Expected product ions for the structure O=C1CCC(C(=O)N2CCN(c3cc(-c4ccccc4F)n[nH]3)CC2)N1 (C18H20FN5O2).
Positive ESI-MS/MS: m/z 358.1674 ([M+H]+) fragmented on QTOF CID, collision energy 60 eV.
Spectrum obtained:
84.045 385 C4H6NO+
109.045 60 C7H6F+
133.045 105
136.056 62
161.053 98 C9H6FN2+
162.061 128 C9H7FN2+
178.078 81 C9H9FN3+
188.063 42 C10H7FN3+
190.078 64 C10H9FN3+
202.078 49 C11H9FN3+
204.094 999 C11H11FN3+
247.136 45 C13H16FN4+
Collision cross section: 178.1
